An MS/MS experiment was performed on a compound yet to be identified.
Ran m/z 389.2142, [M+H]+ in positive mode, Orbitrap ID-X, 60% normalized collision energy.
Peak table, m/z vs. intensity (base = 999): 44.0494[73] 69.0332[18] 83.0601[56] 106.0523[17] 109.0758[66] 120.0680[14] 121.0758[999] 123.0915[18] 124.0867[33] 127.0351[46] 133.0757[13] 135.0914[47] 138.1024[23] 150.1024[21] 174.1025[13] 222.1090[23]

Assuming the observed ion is [M+H]+, M is 389.2142 - 1.0073 = 388.2069 Da.
formula_candidates=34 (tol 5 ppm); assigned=C21H26F2N4O; error=-1.4 ppm; rdbe=10
Annotated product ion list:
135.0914 C8H11N2+, loss of C13H16F2N2O
121.0758 C7H9N2+, loss of C14H18F2N2O
109.0758 C6H9N2+, loss of C15H18F2N2O
83.0601 C4H7N2+, loss of C17H20F2N2O
44.0494 C2H6N+, loss of C19H21F2N3O
Bond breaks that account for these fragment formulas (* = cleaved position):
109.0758 *CC(*)c1nccn1C
83.0601 *c1nccn1C
The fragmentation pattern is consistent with Cn1ccnc1C1CN(CCCc2c(F)cccc2F)CC1NC(=O)C1CC1, formula C21H26F2N4O.
